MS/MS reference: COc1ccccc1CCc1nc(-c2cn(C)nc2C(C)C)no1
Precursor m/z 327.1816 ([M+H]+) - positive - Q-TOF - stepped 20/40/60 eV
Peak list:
91.055   19; 108.056   13;
121.065   26; 123.067   7;
135.078   6; 150.103   13;
206.117   11; 327.183   100
